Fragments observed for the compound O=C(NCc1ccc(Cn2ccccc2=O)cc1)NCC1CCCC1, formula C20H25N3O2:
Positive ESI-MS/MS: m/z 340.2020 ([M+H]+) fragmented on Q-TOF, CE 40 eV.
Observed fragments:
TALL (30-100%): 93.070 [C7H9+], 120.081 [C8H10N+]. MEDIUM (5-30%): 77.039 [C6H5+], 83.086 [C6H11+], 91.055 [C7H7+], 100.112 [C6H14N+], 198.092 [C13H12NO+]. SHORT (0-5%): 103.055 [C8H7+], 146.061 [C9H8NO+], 173.072 [C10H9N2O+].
